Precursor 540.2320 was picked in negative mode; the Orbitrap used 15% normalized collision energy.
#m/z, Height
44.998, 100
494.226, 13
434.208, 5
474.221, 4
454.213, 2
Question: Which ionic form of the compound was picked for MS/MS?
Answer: [M+HCOO]-
Question: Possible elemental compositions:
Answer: C25H32F3N3O4 (-1.4 ppm), C14H36F2N9O4PS (+4.3 ppm), C36H30FN (-4.9 ppm); 115 CHNOPSFCl formulas within 5 ppm
Question: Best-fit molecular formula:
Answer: C25H32F3N3O4
Question: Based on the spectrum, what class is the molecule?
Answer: Organoheterocyclic compounds > Indoles and derivatives > Indolecarboxylic acids and derivatives
Question: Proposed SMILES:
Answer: C(CNC(C)Cc1cc2c(c(C(N)=O)c1)N(CCCO)CC2)Oc1ccccc1OCC(F)(F)F
Question: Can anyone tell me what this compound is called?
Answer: Silodosin
